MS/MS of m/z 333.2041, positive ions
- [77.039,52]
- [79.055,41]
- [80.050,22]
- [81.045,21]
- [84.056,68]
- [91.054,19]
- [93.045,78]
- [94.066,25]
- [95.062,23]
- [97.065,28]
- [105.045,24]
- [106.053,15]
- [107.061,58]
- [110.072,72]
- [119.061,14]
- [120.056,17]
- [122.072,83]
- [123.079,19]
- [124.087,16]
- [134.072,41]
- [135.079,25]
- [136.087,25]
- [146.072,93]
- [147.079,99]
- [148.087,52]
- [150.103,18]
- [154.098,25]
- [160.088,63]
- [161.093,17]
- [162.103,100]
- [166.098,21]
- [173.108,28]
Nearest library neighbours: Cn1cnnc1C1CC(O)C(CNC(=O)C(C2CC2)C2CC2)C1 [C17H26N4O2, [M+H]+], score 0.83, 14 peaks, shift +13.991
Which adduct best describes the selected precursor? [M+H]+
What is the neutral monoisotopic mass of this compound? 332.1961
Which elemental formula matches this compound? C16H24N6O2
Give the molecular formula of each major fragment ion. 162.103 C9H12N3+; 146.072 C8H8N3+; 122.072 C6H8N3+; 110.072 C5H8N3+; 93.045 C5H5N2+
Any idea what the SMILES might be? O(C)Cc1nc(C)cc(NCC2CC(c3nncn3C)CC2O)n1
Instrument: Bruker timsTOF Pro 2
Which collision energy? 60 eV
CCS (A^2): 178.4
